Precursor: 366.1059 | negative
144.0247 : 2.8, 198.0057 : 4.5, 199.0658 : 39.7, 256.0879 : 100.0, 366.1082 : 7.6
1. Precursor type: [M-H]-
2. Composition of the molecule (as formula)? C15H21N5O2S2
3. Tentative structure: Cn1c(SCC(=O)NCCc2cccs2)nnc1N1CCOCC1
4. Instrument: Bruker timsTOF Pro 2
5. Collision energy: 20 eV
6. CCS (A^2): 188.8
